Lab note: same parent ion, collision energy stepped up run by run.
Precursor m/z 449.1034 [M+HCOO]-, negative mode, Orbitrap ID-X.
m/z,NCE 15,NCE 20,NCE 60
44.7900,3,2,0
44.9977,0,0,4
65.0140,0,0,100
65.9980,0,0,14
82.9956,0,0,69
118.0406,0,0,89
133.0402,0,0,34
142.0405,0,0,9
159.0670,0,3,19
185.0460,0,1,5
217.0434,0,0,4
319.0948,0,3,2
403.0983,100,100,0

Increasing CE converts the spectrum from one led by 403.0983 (C20H15N6O2S-) to one led by 65.0140 (C3HN2-).
FRAGMENTS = 403.0983 C20H15N6O2S-, 133.0402 C7H5N2O-, 82.9956 C4H3S-, 65.0140 C3HN2-
FORMULA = C20H16N6O2S
SMILES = n1cc(C(=O)Nc2cccc(NC(=O)c3cccs3)c2)c(N)n1-c1ccccn1
